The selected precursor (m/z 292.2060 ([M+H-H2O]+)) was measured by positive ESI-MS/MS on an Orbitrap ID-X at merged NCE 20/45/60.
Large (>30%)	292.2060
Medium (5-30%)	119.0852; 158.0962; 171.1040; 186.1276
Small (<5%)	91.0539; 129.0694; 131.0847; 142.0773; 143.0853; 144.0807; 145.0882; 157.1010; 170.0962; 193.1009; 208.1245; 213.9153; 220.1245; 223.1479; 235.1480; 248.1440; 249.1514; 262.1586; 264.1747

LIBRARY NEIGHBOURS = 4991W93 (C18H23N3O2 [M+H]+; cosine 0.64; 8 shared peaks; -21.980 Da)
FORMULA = C21H27NO
FRAGMENTS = 186.1276 C13H16N+; 171.1040 C12H13N+; 158.0962 C11H12N+
SMILES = Cc1cc(C)cc(C(O)(c2cc(C)cc(C)c2)C2CCCN2)c1
